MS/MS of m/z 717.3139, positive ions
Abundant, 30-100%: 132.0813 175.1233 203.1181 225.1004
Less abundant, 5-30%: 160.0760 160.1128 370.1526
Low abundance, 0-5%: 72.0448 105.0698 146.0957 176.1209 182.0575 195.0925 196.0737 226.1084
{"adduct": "[2M+Na]+", "neutral_mass": "347.1634", "formula": "C21H21N3O2", "precursor_ion": "C42H42N6NaO4+", "fragments": "225.1004 C12H14N2NaO+, 203.1181 C12H15N2O+, 175.1233 C11H15N2+", "smiles": "Cc1ccccc1C1C(=O)NCCN1Cc1cc(-c2ccccc2)on1", "instrument": "Bruker timsTOF Pro 2", "collision_energy": "60 eV", "ccs": "273.9"}
